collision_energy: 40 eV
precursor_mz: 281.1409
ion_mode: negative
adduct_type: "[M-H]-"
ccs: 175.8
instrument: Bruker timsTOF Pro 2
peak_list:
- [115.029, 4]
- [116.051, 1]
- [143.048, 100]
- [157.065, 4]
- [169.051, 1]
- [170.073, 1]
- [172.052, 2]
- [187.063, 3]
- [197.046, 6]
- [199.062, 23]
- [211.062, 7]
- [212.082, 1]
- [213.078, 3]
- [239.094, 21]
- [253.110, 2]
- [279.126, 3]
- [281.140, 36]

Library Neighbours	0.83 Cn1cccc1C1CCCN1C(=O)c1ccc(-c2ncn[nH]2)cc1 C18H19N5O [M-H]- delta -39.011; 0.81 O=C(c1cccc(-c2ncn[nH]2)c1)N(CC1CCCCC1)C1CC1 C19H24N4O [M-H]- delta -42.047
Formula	C16H18N4O
Fragments	239.094 C13H11N4O-; 211.062 C11H7N4O-; 199.062 C10H7N4O-; 197.046 C10H5N4O-; 143.048 C10H7O-
Groups	amide, benzene ring, pyrrolidine
Smiles	O=C(c1cccc(-c2ncn[nH]2)c1)N1CCCC1C1CC1
